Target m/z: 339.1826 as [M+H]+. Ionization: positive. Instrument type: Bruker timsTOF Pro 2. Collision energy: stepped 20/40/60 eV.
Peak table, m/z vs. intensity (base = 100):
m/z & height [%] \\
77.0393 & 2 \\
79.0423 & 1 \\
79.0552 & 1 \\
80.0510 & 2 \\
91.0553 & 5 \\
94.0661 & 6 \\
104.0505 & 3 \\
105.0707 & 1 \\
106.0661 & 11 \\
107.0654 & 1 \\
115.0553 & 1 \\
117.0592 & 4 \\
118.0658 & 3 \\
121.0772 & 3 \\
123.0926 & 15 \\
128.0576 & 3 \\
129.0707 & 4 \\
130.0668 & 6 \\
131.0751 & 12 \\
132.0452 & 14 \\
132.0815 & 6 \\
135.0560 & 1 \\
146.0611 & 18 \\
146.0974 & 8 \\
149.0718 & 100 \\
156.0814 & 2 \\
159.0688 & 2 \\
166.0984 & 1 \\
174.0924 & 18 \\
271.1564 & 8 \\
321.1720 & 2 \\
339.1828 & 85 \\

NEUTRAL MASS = 338.1743
PRECURSOR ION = C19H23N4O2+
FRAGMENTS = 174.0924 C11H12NO+, 149.0718 C8H9N2O+, 146.0611 C9H8NO+, 132.0452 C8H6NO+, 123.0926 C7H11N2+
FORMULA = C19H22N4O2
SMILES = CN(C)c1ccc(C(=O)NCc2cccc(NC(=O)C3CC3)c2)cn1
